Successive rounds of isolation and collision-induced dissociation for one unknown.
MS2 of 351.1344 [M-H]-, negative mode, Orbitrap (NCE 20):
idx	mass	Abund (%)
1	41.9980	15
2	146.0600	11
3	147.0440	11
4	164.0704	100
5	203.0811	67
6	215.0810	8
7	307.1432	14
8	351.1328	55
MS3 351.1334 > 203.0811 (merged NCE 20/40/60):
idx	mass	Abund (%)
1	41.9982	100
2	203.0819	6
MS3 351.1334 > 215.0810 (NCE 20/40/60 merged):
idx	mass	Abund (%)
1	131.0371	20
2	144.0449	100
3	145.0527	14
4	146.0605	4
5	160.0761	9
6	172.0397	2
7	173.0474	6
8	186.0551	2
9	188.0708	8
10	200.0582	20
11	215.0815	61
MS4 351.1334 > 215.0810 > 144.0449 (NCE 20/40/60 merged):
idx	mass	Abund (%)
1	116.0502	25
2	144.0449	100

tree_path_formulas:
C20H19N2O4- -(C9H8O2)-> C11H11N2O2-
C20H19N2O4- -(C8H8O2)-> C12H11N2O2- -(C3H5NO)-> C9H6NO-
formula: C20H20N2O4
smiles: COc1ccc2c(ccn2CC(=O)NC(Cc2ccccc2)C(=O)O)c1
